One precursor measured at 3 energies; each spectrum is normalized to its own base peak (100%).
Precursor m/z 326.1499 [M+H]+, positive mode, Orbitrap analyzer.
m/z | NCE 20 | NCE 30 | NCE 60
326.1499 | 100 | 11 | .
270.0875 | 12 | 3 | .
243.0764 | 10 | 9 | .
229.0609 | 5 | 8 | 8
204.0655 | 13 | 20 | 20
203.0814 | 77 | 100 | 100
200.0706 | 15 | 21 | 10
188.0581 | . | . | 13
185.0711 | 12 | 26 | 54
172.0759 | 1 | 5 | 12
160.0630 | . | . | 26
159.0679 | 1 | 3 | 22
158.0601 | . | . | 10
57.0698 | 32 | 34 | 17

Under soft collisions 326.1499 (C18H20N3O3+) leads; under hard collisions 203.0814 (C11H11N2O2+) leads.
fragments	270.0875 C14H12N3O3+; 203.0814 C11H11N2O2+; 188.0581 C10H8N2O2+; 185.0711 C11H9N2O+; 160.0630 C9H8N2O+; 159.0679 C10H9NO+; 57.0698 C4H9+
formula	C18H19N3O3
smiles	COc1ccc2nccc(C(=O)Nc3cc(C(C)(C)C)no3)c2c1
